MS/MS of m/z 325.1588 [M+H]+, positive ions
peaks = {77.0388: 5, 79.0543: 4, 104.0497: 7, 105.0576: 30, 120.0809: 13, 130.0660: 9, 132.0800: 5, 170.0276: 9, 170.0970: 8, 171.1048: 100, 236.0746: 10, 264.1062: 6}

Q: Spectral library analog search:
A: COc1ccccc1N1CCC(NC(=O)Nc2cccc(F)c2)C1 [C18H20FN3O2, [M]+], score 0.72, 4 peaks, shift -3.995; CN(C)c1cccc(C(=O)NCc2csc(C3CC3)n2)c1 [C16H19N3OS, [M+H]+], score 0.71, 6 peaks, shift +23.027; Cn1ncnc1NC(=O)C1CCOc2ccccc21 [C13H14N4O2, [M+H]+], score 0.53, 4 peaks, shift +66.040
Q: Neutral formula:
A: C16H24N2O3S
Q: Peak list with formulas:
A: 236.0746 C12H14NO2S+, 171.1048 C12H13N+, 170.0276 C7H8NO2S+, 120.0809 C8H10N+, 105.0576 C7H7N+
Q: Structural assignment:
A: CCS(=O)(=O)c1ccc(N2CCCC(CCC(N)=O)C2)cc1
Q: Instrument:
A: Bruker timsTOF Pro 2
Q: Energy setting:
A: 60 eV
Q: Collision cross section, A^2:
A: 180.7
